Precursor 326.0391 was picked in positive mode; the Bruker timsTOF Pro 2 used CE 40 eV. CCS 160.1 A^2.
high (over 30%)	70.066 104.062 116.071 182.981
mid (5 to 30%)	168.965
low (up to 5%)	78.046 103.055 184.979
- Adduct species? [M+H]+
- Formula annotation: C14H16BrNO3
- Major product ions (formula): 182.981 C8H8Br+, 116.071 C5H10NO2+, 104.062 C8H8+
- Peaks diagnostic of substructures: 70.066 = pyrrolinium (proline/pyrrolidine immonium)
- SMILES: O=C(O)C1CCCN1C(=O)CCc1cccc(Br)c1
- Which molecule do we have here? 1-[3-(3-bromophenyl)propanoyl]pyrrolidine-2-carboxylic acid
